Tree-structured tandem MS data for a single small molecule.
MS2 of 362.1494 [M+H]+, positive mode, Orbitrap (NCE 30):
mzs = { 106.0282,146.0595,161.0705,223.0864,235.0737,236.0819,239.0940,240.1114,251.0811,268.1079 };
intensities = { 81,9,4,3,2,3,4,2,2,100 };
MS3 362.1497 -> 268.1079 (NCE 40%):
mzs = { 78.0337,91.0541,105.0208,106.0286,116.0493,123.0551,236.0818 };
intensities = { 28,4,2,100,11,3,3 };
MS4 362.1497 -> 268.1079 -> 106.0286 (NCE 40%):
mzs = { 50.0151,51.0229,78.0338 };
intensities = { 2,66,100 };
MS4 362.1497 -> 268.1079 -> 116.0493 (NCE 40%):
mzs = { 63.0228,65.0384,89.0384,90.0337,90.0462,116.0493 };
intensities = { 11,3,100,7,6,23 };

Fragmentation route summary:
C21H20N3O3+ -(C6H6O)-> C15H14N3O2+ -(C9H10N2O)-> C6H4NO+
C21H20N3O3+ -(C6H6O)-> C15H14N3O2+ -(C7H8N2O2)-> C8H6N+
What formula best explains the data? C21H19N3O3. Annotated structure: COc1ccc(C=NNC(=O)c2cccnc2)cc1COc1ccccc1.
